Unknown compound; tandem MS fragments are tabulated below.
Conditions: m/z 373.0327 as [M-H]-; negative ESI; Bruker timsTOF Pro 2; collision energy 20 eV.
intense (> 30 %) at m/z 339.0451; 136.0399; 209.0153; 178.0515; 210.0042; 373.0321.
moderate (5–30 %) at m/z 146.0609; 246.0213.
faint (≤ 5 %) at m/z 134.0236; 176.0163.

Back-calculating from [M-H]-, 373.0327 + 1.0073 yields a neutral mass of 374.0400 Da.
Filtering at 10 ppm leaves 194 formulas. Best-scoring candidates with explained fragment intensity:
C15H8F2N6O2S +0.6 ppm, 100%
C17H14N2O4S2 +1.3 ppm, 100%
C10H11F5N6S2 -1.9 ppm, 100%
C9H14Cl2F2N8S -2.0 ppm, 100%
C12H12ClF5N4S +2.2 ppm, 100%
C17H14N2O4S2 and C10H11F5N6S2 tie on the fragments. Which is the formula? C17H14N2O4S2 (+1.3 ppm, RDBE 12).
Diagnostic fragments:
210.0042 C9H8NOS2-, loss of C8H5NO3
178.0515 C9H8NO3-, loss of C8H5NOS2
146.0609 C9H8NO-, loss of C8H5NO3S2
136.0399 C7H6NO2-, loss of C10H7NO2S2
Candidate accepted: O=C(CSCc1csc(-c2ccco2)n1)Nc1ccc2c(c1)OCO2, C17H14N2O4S2.
